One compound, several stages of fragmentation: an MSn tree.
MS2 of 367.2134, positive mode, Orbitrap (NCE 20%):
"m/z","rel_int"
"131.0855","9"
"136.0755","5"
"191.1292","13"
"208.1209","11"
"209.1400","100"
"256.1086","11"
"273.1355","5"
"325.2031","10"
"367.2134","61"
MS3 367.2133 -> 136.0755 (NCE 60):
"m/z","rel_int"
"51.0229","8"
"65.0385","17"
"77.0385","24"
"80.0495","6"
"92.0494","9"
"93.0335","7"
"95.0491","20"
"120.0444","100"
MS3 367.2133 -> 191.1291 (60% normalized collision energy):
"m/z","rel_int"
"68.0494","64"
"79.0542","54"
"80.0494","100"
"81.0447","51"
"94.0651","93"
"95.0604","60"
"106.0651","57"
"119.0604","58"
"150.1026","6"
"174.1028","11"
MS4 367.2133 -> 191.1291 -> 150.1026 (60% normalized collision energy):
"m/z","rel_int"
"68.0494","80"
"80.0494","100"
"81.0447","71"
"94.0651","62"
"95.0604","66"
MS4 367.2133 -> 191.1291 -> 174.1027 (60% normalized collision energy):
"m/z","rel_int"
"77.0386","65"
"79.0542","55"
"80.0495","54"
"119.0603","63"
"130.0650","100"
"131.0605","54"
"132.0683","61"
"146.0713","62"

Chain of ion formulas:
C21H27N4O2+ -(C13H17N3O)-> C8H10NO+
C21H27N4O2+ -(C11H12O2)-> C10H15N4+ -(C2H3N)-> C8H12N3+
C21H27N4O2+ -(C11H12O2)-> C10H15N4+ -(H3N)-> C10H12N3+
Determine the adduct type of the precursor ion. [M+H]+
Which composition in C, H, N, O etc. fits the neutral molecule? C21H26N4O2
Elucidated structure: CC(=O)Nc1cn[nH]c1C1CCCN(C(=O)C2CCCc3ccccc32)C1
